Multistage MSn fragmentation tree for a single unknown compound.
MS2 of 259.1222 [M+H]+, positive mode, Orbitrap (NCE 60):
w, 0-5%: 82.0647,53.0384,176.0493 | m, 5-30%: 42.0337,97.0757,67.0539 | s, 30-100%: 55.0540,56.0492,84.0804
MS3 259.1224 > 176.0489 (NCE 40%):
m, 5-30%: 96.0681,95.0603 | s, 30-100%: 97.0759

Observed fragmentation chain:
C10H19N4O2S+ -(C5H9N)-> C5H10N3O2S+
1. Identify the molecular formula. C10H18N4O2S
2. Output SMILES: Cc1c(S(=O)(=O)NC2CCNCC2)cnn1C
